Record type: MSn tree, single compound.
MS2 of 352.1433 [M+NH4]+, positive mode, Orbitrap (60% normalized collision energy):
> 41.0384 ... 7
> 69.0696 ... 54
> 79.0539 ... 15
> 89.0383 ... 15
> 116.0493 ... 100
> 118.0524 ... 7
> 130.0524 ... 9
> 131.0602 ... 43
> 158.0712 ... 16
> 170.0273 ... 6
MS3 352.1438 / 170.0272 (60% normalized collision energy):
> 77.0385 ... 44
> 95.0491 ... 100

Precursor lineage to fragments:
C15H22N5O3S+, minus C8H14N4O gives C7H8NO2S+
{"formula": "C15H18N4O3S", "smiles": "c1(C(C#N)(CC)CC)nc(Cc2cccc(S(N)(=O)=O)c2)no1"}
